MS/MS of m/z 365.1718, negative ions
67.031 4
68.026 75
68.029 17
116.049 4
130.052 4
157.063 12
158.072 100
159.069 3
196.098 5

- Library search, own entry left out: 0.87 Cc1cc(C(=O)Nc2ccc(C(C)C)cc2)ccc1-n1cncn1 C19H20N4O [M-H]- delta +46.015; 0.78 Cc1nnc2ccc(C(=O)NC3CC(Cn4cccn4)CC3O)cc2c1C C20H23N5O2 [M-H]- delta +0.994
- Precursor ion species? [M-H]-
- Neutral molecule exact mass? 366.1804
- Which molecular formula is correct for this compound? C19H22N6O2
- Which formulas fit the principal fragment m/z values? 158.072 C9H8N3-, 116.049 C8H6N-, 68.026 C2H2N3-
- Assigned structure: O=C(Cc1ccc(-n2cnnc2)cc1)NC1CC(Cn2cccn2)CC1O
- Instrument: Bruker timsTOF Pro 2
- CE: 60 eV
- Collision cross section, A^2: 206.6
